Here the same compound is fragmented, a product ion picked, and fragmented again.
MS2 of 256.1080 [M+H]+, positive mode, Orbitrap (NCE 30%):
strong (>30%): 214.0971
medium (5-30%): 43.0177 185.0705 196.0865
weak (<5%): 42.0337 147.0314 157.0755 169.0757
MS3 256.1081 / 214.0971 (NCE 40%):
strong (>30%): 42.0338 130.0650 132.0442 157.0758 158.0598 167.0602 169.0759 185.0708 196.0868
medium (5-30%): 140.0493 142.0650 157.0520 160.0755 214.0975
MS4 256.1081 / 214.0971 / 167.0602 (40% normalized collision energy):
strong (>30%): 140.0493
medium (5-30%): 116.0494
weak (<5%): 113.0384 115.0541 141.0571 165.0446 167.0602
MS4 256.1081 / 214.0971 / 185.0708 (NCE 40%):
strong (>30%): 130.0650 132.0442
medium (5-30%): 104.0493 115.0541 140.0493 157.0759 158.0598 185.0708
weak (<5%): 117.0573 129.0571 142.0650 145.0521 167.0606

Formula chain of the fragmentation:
C14H14N3O2+, minus C2H2O gives C12H12N3O+, minus CH5NO gives C11H7N2+
C14H14N3O2+, minus C2H2O gives C12H12N3O+, minus CH3N gives C11H9N2O+
FORMULA: C14H13N3O2
SMILES: CC(=O)N1CC(C#N)C2(C1)C(=O)Nc1ccccc12
